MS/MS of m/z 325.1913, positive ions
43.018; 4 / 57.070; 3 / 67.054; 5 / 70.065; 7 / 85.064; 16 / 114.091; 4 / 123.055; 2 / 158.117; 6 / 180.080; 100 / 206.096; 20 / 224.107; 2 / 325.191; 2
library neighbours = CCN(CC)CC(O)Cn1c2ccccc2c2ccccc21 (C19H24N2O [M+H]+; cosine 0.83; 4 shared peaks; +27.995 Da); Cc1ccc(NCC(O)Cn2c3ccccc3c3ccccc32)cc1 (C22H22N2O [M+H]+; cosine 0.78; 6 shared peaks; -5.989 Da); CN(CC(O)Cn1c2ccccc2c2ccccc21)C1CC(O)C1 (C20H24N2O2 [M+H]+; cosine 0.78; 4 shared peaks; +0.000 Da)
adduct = [M+H]+
candidate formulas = C20H24N2O2 (+0.8 ppm), C13H24N8S (-1.4 ppm), C18H29O3P (-4.3 ppm), C10H25FN8OS (-4.9 ppm); 15 CHNOPSFCl formulas within 5 ppm
formula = C20H24N2O2
fragments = 206.096 C15H12N+, 180.080 C13H10N+, 158.117 C8H16NO2+, 114.091 C6H12NO+, 85.064 C5H9O+, 70.065 C4H8N+, 67.054 C5H7+, 43.018 C2H3O+
groups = alcohol, secondary amine, benzene ring, indole
smiles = OC(CNCC1CCCO1)Cn1c2ccccc2c2ccccc21
instrument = Orbitrap ID-X
collision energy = 45% (normalized)
